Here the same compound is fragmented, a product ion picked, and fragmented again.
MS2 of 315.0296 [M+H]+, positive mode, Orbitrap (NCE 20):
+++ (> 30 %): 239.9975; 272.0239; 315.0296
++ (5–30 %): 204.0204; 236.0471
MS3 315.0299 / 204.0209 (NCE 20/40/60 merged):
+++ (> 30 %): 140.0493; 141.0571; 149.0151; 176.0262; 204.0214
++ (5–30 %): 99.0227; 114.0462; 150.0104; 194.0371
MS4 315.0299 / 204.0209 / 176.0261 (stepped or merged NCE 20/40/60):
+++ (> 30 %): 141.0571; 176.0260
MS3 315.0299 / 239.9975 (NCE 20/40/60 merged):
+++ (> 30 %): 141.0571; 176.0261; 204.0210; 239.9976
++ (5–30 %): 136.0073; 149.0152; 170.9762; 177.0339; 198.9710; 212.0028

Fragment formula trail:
C13H13Cl2N2O3+, minus C2H6ClNO2 gives C11H7ClNO+, minus CO gives C10H7ClN+
C13H13Cl2N2O3+, minus C2H5NO2 gives C11H8Cl2NO+
Question: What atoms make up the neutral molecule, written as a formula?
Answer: C13H12Cl2N2O3
Question: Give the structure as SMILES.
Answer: COC(=O)C1=C(C)NC(=O)NC1c1c(Cl)cccc1Cl
